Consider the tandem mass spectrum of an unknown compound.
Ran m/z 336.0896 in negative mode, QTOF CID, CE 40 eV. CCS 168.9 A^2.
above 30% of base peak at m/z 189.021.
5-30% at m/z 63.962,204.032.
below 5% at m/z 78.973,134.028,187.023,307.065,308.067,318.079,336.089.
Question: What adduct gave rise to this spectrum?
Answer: [M-H]-
Question: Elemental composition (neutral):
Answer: C14H18F3NO3S
Question: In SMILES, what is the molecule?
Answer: C(C)(C)(CS(=O)(=O)NC1c2ccccc2CC1O)C(F)(F)F
